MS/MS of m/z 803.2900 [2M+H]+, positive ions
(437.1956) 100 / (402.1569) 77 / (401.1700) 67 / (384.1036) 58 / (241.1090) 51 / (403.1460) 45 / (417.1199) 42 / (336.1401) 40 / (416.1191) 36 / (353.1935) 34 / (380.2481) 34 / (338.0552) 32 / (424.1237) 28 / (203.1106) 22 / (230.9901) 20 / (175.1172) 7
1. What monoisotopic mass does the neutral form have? 401.1409
2. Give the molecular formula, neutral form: C20H23N3O4S
3. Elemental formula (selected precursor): C40H47N6O8S2+
4. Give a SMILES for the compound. CCCC1(CO)CCN(S(=O)(=O)c2cnc3onc(-c4ccccc4)c3c2)C1
5. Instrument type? Bruker timsTOF Pro 2
6. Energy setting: 40 eV
7. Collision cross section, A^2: 274.2
